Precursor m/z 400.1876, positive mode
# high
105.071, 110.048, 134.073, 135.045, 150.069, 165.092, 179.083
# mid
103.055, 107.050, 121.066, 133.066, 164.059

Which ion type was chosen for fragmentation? [M+H]+
Formula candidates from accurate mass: C19H30NO6P (-1.9 ppm), C21H25N3O5 (+2.3 ppm), C12H24F3N9OS (+6.7 ppm); 93 CHNOPSFCl formulas within 10 ppm
Assigned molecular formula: C21H25N3O5
Compound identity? 1-[2-(3,4-dimethoxyphenyl)ethyl]-N-(6-methoxypyridin-3-yl)-5-oxopyrrolidine-3-carboxamide
Annotated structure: COc1ccc(NC(=O)C2CC(=O)N(CCc3ccc(OC)c(OC)c3)C2)cn1
Instrument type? Bruker timsTOF Pro 2
Collision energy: 60 eV
Collision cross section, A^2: 186.8
